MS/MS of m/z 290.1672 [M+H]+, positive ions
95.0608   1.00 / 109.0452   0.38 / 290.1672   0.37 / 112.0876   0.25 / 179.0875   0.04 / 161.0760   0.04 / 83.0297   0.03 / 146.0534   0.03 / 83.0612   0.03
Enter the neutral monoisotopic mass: 289.1590. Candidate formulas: C18H24ClN (+0.7 ppm), C13H21F2N3O2 (-0.9 ppm), C16H20FN3O (+3.1 ppm); 13 CHNOPSFCl formulas within 10 ppm. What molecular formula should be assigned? C16H20FN3O. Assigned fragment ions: 179.0875 C11H12FO+; 161.0760 C11H10F+; 112.0876 C5H10N3+; 109.0452 C7H6F+; 95.0608 C5H7N2+. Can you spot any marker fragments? 109.0452 = fluorobenzyl. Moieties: amide; benzene ring; imidazole; aryl fluoride. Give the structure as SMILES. Cc1c[nH]c(CNC(=O)CC(C)Cc2cccc(F)c2)n1. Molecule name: 4-(3-fluorophenyl)-3-methyl-N-[(4-methyl-1H-imidazol-2-yl)methyl]butanamide. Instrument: Bruker timsTOF Pro 2. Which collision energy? 20/40/60 eV combined. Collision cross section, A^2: 163.1.
